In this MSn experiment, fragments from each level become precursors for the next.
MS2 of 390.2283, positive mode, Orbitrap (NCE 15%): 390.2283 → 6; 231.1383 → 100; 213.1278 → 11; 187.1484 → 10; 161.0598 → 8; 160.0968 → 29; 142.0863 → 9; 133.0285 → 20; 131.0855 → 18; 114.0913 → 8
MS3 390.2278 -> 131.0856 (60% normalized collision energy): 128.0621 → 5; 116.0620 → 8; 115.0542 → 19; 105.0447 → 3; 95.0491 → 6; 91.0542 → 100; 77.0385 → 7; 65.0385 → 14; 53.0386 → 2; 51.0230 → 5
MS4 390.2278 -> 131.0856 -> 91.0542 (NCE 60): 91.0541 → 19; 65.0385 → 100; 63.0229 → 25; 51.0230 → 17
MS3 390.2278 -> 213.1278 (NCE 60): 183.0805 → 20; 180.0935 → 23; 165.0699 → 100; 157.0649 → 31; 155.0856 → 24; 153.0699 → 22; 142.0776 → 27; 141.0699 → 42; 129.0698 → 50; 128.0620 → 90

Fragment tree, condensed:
C22H32NO5+ -(C12H21NO5)-> C10H11+ -(C3H4)-> C7H7+
C22H32NO5+ -(C7H15NO4)-> C15H17O+
Q: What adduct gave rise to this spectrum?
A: [M+H-H2O]+
Q: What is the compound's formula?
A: C22H33NO6
Q: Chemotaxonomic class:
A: Organoheterocyclic compounds > Naphthofurans
Q: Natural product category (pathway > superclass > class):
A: Terpenoids > Sesquiterpenoids
Q: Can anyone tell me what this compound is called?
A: Berkedrimane B
Q: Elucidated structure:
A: CC(=O)NC(C(=O)OC1CCC(C)(C)C2CC=C3C(=O)OCC3(O)C12C)C(C)C
Q: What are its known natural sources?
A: Penicillium solitum
